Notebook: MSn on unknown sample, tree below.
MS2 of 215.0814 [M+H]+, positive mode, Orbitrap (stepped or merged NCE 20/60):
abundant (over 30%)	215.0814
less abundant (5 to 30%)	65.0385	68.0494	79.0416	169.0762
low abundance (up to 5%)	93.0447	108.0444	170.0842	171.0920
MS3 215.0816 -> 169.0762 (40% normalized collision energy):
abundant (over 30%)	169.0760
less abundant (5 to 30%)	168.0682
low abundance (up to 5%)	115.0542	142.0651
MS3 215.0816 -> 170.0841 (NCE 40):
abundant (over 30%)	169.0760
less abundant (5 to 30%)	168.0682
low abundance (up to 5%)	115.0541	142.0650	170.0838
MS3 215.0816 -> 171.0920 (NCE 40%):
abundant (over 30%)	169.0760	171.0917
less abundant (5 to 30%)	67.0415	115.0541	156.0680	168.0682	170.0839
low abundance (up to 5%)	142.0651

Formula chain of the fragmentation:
C12H11N2O2+ -(CH2O2)-> C11H9N2+
C12H11N2O2+ -(CHO2)-> C11H10N2+
C12H11N2O2+ -(CO2)-> C11H11N2+
formula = C12H10N2O2
smiles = c1ccc(Nc2ccc(C(=O)O)cc2)cn1
